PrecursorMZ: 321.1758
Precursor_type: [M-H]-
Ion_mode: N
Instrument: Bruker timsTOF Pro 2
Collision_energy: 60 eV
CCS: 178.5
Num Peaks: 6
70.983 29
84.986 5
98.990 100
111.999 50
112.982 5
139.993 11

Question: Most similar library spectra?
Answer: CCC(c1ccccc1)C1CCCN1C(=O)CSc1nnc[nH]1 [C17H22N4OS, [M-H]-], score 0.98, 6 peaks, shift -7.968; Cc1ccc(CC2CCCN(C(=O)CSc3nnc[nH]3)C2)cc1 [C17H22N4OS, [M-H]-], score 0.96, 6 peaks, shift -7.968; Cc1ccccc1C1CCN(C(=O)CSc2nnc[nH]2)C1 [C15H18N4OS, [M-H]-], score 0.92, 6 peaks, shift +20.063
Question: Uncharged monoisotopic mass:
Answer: 322.1827
Question: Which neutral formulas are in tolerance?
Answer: C16H26N4OS (+1.1 ppm), C14H28FN2O3P (+2.9 ppm), C11H21F3N8 (-3.3 ppm), C17H27N2O2P (+6.4 ppm), C12H26N4O6 (-6.7 ppm); 22 CHNOPSFCl formulas within 10 ppm
Question: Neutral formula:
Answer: C16H26N4OS
Question: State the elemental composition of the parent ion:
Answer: C16H25N4OS-
Question: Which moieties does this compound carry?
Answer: amide; thioether
Question: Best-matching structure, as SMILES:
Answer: O=C(CSc1nnc[nH]1)N(C1CCCCC1)C1CCCCC1
